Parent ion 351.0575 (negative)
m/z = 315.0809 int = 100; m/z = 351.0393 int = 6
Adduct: [M+Cl]-
Formula: C16H16N2O3S
Smiles: O=C(Nc1ccc(C(=O)N2CCOCC2)cc1)c1cccs1
Instrument: Orbitrap ID-X
Collision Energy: NCE 20%
